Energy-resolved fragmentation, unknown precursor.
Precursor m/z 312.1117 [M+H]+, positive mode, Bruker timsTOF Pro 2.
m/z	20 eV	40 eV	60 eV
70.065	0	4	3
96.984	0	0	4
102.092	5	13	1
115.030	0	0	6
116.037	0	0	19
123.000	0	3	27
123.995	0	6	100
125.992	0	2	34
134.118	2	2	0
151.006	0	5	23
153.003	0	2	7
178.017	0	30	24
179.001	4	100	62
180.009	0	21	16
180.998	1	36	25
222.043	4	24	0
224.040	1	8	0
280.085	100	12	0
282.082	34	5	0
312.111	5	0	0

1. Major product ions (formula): 280.085 C13H15ClN3O2+, 222.043 C10H9ClN3O+, 179.001 C8H4ClN2O+, 178.017 C8H5ClN3+, 151.006 C7H4ClN2+, 116.037 C7H4N2+, 102.092 C5H12NO+
2. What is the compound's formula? C14H18ClN3O3
3. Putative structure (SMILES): COCCN(CCOC)C(=O)c1n[nH]c2ccc(Cl)cc12
